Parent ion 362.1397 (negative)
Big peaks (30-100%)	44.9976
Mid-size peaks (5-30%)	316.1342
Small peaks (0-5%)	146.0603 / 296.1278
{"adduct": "[M+HCOO]-", "candidate_formulas": "C12H21FN5O2P (-0.6 ppm), C11H17F2N7O2 (+1.0 ppm), C14H19N7S (-2.4 ppm), C18H20FNO3 (-3.9 ppm); 21 CHNOPSFCl formulas within 5 ppm", "formula": "C18H20FNO3", "neutral_losses": "CH2O2 (formic acid from the adduct) to 316.1342", "smiles": "O=C(CCc1ccccc1F)NCC1(O)CCCc2occc21", "instrument": "Orbitrap ID-X", "collision_energy": "NCE 15"}
